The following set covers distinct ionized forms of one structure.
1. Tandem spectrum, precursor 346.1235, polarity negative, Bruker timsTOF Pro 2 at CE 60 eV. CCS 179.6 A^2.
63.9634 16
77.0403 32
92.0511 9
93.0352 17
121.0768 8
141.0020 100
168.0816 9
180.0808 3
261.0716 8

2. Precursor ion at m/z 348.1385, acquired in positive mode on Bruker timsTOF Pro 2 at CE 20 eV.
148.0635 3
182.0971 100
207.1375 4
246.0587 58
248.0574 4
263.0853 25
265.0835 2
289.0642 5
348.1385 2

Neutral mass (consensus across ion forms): 347.1308 from 346.1235 as [M-H]-; 347.1312 from 348.1385 as [M+H]+
MolecularFormula: C17H21N3O3S
Which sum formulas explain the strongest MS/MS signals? from the [M+H]+ precursor, 289.0642 C14H13N2O3S+; 263.0853 C13H15N2O2S+; 246.0587 C13H12NO2S+; 148.0635 C8H8N2O+
In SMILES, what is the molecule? CCCNC(=O)NCc1ccccc1NS(=O)(=O)c1ccccc1
